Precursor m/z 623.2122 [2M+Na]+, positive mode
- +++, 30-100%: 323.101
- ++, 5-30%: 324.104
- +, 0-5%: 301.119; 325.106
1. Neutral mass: 300.1110
2. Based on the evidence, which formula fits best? C16H16N2O4
3. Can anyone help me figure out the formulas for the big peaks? 323.101 C16H16N2NaO4+
4. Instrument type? Bruker timsTOF Pro 2
5. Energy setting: 40 eV
6. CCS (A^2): 235.4
